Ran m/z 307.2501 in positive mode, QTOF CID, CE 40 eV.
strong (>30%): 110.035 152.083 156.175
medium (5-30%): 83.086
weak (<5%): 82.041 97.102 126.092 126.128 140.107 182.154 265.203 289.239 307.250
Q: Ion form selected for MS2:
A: [M+H]+
Q: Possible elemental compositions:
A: C14H31FN4O2 (-0.9 ppm), C15H35N2O2P (-2.6 ppm), C17H30N4O (+2.8 ppm), C16H35ClN2O (-3.2 ppm); 7 CHNOPSFCl formulas within 10 ppm
Q: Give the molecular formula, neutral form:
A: C17H30N4O
Q: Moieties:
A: urea; pyrazole
Q: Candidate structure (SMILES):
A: N(C(=O)N1CCCC(CC)(CC)CC1)c1ccn(C(C)C)n1
